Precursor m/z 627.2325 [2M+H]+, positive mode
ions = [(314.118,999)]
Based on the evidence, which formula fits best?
C15H17F2NO4
Parent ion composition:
C30H35F4N2O8+
MS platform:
Bruker timsTOF Pro 2
Which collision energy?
20 eV
Collision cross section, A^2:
239.9
